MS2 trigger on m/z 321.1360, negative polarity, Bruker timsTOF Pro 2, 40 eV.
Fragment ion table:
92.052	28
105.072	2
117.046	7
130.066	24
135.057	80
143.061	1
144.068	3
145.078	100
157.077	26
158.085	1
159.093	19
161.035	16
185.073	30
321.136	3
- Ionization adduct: [M-H]-
- Deduce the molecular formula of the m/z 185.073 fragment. C11H9N2O-
- So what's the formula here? C18H18N4O2
- Identify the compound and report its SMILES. Cc1cc2ncn(CC(=O)Nc3ccc(C(N)=O)cc3)c2cc1C
